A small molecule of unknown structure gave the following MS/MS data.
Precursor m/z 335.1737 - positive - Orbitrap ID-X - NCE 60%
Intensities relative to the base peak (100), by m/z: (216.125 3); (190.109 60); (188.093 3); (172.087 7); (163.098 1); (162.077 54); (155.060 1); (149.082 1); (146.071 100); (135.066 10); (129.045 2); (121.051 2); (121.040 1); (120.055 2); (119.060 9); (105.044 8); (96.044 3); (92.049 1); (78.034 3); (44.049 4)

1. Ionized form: [M+H]+
2. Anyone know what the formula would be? C17H18N8
3. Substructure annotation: aniline nitrogen; nitrile; pyridine; piperazine; imidazole; pyrimidine
4. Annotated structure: CCn1cnc2c(N3CCN(c4ncccc4C#N)CC3)ncnc21
